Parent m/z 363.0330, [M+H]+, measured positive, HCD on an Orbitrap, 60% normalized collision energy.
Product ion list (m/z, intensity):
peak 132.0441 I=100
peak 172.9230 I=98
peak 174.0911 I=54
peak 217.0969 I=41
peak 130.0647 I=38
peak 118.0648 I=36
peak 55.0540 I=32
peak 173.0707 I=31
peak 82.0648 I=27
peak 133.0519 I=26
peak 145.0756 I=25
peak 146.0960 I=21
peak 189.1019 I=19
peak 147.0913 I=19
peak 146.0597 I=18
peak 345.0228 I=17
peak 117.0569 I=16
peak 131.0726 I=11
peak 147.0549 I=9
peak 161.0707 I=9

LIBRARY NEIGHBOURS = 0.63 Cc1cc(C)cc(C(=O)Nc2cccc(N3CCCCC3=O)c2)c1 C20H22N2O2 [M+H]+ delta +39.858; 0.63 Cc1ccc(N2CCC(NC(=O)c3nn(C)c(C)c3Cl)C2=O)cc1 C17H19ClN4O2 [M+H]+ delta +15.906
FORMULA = C16H15BrN2O3
SMILES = O=C(Nc1cccc(N2CCCCC2=O)c1)c1ccc(Br)o1
NAME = 5-bromo-N-[3-(2-oxopiperidin-1-yl)phenyl]furan-2-carboxamide
